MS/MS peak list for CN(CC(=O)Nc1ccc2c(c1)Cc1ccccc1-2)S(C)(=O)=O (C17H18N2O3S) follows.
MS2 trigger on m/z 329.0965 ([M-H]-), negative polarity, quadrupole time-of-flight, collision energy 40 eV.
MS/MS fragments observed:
180.0818 100.0, 251.1198 63.3, 148.0074 8.0, 78.9854 5.8, 63.9629 2.3
CCS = 182.4
